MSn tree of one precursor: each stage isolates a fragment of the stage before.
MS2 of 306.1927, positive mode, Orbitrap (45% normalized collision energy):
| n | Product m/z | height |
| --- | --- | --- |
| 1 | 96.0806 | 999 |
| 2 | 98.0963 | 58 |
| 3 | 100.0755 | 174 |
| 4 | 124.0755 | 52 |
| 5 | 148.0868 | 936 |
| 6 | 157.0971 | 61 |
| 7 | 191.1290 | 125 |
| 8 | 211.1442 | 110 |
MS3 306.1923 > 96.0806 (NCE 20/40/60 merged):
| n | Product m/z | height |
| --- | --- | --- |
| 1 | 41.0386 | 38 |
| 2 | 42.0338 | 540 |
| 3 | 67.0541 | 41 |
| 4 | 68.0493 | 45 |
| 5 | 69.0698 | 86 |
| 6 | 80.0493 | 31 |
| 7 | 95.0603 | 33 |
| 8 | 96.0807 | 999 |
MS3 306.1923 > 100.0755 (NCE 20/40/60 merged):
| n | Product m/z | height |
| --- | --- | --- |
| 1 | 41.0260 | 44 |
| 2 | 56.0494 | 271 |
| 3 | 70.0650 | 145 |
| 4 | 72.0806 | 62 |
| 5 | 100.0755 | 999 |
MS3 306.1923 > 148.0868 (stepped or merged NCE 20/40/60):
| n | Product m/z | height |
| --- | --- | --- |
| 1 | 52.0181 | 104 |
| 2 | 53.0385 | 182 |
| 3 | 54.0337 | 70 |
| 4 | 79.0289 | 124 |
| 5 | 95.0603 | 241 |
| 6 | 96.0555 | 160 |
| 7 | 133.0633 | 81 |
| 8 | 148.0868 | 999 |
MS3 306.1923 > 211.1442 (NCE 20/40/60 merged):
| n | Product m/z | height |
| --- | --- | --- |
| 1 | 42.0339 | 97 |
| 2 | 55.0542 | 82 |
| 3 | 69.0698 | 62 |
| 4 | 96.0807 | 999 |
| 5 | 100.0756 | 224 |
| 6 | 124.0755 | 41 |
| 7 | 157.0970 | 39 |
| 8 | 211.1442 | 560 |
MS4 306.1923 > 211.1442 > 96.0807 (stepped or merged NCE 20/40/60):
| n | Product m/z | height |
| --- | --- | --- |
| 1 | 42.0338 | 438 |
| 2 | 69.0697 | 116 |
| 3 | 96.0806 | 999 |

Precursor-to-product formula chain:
C15H24N5O2+ -(C9H14N4O2)-> C6H10N+
C15H24N5O2+ -(C10H14N4O)-> C5H10NO+
C15H24N5O2+ -(C7H14N2O2)-> C8H10N3+
C15H24N5O2+ -(C4H5N3)-> C11H19N2O2+ -(C5H9NO2)-> C6H10N+
ADDUCT	[M+H]+
FORMULA	C15H23N5O2
SMILES	O=C(CN1CCC(Nc2ccncn2)CC1)N1CCOCC1
